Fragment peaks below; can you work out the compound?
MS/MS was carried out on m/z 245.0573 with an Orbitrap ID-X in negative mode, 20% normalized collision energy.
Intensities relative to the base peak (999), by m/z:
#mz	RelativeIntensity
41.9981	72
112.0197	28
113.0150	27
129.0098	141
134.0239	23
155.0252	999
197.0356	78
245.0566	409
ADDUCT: [M-H]-
FORMULA: C9H11FN2O5
NAME: floxuridine
SMILES: c1(=O)[nH]c(=O)n(C2CC(O)C(CO)O2)cc1F
